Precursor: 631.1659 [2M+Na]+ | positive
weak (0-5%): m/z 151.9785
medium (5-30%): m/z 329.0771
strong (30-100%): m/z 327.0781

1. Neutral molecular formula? C15H16N2O3S
2. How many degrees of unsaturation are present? 9
3. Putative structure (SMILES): CCC(CNC(=O)c1cscn1)(C(=O)O)c1ccccc1
4. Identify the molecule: 2-phenyl-2-{[(1,3-thiazol-4-yl)formamido]methyl}butanoic acid
5. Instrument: Bruker timsTOF Pro 2
6. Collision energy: 40 eV
7. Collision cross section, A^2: 243.7
